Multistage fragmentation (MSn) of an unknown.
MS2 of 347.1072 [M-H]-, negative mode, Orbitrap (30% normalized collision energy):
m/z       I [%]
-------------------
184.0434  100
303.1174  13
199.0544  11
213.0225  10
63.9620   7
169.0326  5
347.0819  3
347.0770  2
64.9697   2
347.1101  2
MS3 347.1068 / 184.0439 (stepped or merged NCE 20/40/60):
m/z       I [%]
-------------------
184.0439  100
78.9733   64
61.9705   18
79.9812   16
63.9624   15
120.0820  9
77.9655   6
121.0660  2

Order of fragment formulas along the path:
C17H19N2O4S-, minus C9H9NO2 gives C8H10NO2S-
Write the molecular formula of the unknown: C17H20N2O4S. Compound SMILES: CCc1cccnc1CNS(=O)(=O)c1cc(C(=O)O)cc(C)c1C.
